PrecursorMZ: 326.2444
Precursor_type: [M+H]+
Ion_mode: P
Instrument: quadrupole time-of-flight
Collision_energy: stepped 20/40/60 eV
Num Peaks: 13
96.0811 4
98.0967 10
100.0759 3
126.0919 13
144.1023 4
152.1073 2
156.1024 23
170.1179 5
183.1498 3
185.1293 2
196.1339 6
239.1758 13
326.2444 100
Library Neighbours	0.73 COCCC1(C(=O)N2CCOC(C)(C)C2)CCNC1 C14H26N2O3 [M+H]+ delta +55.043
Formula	C17H31N3O3
Fragments	239.1758 C13H23N2O2+, 196.1339 C11H18NO2+, 170.1179 C9H16NO2+, 156.1024 C8H14NO2+, 144.1023 C7H14NO2+, 126.0919 C7H12NO+, 98.0967 C6H12N+, 96.0811 C6H10N+
Neutral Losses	C4H9NO (morpholine) to 239.1758
Smiles	C1COCCN1CC1CCC(C(=O)N2CCCC(CNC)C2)O1
